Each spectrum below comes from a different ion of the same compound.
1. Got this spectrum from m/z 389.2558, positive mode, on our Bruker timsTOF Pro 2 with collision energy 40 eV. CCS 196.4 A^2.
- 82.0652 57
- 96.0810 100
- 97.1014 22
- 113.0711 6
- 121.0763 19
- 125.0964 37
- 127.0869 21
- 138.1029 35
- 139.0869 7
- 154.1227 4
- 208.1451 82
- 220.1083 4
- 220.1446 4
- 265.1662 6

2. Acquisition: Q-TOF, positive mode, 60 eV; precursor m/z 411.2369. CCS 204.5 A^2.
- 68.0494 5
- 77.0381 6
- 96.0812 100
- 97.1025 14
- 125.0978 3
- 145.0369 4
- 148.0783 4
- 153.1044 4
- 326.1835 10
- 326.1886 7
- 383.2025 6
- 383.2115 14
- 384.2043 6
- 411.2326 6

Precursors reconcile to 388.2485 from 389.2558 as [M+H]+, 388.2477 from 411.2369 as [M+Na]+.
{"formula": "C21H32N4O3", "fragments": "from the [M+Na]+ precursor, 148.0783 C9H10NO+; 97.1025 C7H13+; 96.0812 C6H10N+; 77.0381 C6H5+; 68.0494 C4H6N+", "smiles": "CC(C)c1nnc(C23CCC2CCN3C(=O)CNC(=O)CC2CCCCC2)o1"}
